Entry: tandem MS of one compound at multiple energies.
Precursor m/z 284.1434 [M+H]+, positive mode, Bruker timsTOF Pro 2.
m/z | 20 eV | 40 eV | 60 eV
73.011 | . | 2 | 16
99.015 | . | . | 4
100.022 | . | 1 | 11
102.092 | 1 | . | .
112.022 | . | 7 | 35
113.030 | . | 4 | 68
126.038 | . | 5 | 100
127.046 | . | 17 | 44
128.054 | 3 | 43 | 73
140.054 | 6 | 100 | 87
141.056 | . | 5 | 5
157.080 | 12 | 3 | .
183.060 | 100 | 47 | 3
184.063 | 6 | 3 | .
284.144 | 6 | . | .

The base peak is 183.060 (C8H11N2OS+) when the collision energy is low and 126.038 (C6H8NS+) when it is high.
- Determine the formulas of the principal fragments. 183.060 C8H11N2OS+, 157.080 C7H13N2S+, 140.054 C7H10NS+, 128.054 C6H10NS+, 127.046 C6H9NS+, 126.038 C6H8NS+, 113.030 C5H7NS+, 112.022 C5H6NS+
- Write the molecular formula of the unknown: C13H21N3O2S
- Write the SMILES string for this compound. Cc1csc(C(C)CNC(=O)NC2CCOCC2)n1
- Name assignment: 3-[2-(4-methyl-1,3-thiazol-2-yl)propyl]-1-(oxan-4-yl)urea
